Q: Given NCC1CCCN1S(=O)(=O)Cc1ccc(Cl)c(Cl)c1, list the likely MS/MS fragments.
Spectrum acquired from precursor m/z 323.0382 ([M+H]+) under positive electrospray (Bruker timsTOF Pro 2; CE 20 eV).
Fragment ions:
ProductMz | Height | Annotation
---: | ---: | ---:
84.0818 | 18 | C5H10N+
118.0330 | 76 | C4H8NOS+
147.0597 | 27 | C5H11N2OS+
158.9770 | 100 | C7H5Cl2+
242.0507 | 47 | 
259.0770 | 9 | 
323.0395 | 47 | C12H17Cl2N2O2S+
Collision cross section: 167.2
